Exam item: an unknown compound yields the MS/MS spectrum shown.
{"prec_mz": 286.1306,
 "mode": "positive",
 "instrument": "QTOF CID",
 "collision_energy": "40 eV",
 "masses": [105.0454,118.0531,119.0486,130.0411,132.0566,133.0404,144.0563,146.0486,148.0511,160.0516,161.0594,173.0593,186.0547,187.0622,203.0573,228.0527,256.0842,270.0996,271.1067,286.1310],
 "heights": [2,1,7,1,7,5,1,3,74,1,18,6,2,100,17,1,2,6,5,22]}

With [M+H]+ as the ion type, we get M = 286.1306 - 1.0073 = 285.1233.
Within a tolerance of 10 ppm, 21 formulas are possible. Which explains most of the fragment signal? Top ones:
C14H15N5O2 +2.6 ppm, 100%
C10H20FNO7 +3.3 ppm, 51%
C9H16ClN9 +5.6 ppm, 99%
C14H15N5O2 accounts for the largest share of fragment intensity and is selected (+2.6 ppm, RDBE 10).
Consistent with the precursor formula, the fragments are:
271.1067 C13H13N5O2+, loss of a methyl radical (CH3)
270.0996 C13H12N5O2+, loss of CH4
148.0511 C7H6N3O+, loss of C7H10N2O
132.0566 C7H6N3+, loss of C7H10N2O2
Interpreted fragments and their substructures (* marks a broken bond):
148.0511 *n1cnc2cnccc2c1=O
Identified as CC(C)(C)c1nc(Cn2cnc3cnccc3c2=O)no1 (molecular formula C14H15N5O2).
